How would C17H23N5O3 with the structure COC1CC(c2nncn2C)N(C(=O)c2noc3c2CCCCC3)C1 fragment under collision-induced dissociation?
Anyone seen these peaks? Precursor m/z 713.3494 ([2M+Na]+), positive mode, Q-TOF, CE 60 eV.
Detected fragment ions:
368.170|100
132.055|15
132.050|10
110.069|10
CCS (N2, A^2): 262.6
